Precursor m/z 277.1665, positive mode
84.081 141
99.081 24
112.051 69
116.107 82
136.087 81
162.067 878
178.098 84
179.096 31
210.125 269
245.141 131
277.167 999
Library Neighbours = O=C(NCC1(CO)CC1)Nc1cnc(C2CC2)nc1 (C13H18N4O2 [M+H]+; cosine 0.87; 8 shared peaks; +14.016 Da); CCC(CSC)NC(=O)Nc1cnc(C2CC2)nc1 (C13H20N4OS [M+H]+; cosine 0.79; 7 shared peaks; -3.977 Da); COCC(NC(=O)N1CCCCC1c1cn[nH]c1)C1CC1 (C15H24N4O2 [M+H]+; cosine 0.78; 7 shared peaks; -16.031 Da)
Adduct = [M+H]+
Formula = C14H20N4O2
Fragments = 245.141 C13H17N4O+; 162.067 C8H8N3O+; 136.087 C7H10N3+; 116.107 C6H14NO+; 84.081 C5H10N+
Neutral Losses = CH4O (methanol) to 245.141
Groups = methoxy; urea; pyrimidine
Smiles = COC1(CNC(=O)Nc2cnc(C3CC3)nc2)CCC1
Instrument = Bruker timsTOF Pro 2
Collision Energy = 20 eV
Ccs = 170.4
